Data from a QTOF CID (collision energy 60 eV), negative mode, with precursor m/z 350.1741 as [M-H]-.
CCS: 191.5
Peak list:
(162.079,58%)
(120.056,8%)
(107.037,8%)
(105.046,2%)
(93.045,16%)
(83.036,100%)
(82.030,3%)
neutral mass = 351.1808
precursor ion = C18H20N7O-
fragments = 162.079 C7H8N5-; 93.045 C5H5N2-
formula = C18H21N7O
rdbe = 12
groups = amide; aniline nitrogen; pyridine; piperidine; pyrimidine
smiles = Cc1nc2ncnn2c(N2CCC(C(=O)Nc3cccnc3)CC2)c1C
name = 1-{5,6-dimethyl-[1,2,4]triazolo[1,5-a]pyrimidin-7-yl}-N-(pyridin-3-yl)piperidine-4-carboxamide
